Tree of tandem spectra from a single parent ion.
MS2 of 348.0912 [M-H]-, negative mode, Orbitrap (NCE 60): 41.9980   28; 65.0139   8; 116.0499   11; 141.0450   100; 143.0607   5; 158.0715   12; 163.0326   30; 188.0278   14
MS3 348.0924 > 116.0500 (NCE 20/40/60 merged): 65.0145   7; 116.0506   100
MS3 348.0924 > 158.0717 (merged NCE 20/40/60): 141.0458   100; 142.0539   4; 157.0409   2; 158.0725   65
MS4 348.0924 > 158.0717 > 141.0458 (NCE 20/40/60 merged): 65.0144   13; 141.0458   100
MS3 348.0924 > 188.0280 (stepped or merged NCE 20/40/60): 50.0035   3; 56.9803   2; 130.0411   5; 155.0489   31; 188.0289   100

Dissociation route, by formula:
C18H14N5OS- -(C10H8N4OS)-> C8H6N-
C18H14N5OS- -(C9H6N2OS)-> C9H8N3- -(H3N)-> C9H5N2-
C18H14N5OS- -(C9H8N2O)-> C9H6N3S-
- Molecular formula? C18H15N5OS
- Molecule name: N'-(1H-indol-3-ylmethylene)-3-(5-methyl-2-thienyl)-1H-pyrazole-5-carbohydrazide
- Proposed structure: Cc1ccc(-c2cc(C(=O)NN=Cc3c[nH]c4ccccc34)n[nH]2)s1
